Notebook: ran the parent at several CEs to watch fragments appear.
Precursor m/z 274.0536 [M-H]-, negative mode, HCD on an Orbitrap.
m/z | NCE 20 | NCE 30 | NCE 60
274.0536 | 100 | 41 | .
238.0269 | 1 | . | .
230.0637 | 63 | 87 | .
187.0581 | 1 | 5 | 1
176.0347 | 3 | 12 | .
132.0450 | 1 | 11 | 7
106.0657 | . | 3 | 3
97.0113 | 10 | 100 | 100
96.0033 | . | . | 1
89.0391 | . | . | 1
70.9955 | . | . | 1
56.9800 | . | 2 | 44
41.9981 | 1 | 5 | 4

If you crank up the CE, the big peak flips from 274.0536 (C14H12NO3S-) to 97.0113 (C5H5S-).
- Based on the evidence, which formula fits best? C14H13NO3S
- Structure, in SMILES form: Cc1cc(NC(=O)c2cscc2C)ccc1C(=O)O
